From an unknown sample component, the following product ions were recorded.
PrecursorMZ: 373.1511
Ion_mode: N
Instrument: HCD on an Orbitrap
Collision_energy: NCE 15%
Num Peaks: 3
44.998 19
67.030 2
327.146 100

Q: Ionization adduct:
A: [M+HCOO]-
Q: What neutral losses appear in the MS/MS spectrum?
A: CH2O2 (formic acid from the adduct) to 327.146
Q: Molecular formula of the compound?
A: C17H20N4O3
Q: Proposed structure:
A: n1ccn(CCNC(=O)c2cc3c(OC)ccc(OC)c3n2C)c1
